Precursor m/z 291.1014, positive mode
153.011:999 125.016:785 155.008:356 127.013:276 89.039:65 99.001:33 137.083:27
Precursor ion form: [M+H]+. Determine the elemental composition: C14H15ClN4O. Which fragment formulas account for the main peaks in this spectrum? 153.011 C8H6ClO+, 125.016 C7H6Cl+, 89.039 C7H5+. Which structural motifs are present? amide; benzene ring; pyrrolidine; aryl chloride. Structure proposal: Cc1cc(Cl)cc(C(=O)N2CCC(c3nnc[nH]3)C2)c1. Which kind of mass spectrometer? Bruker timsTOF Pro 2. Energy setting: 40 eV. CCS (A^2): 168.7.
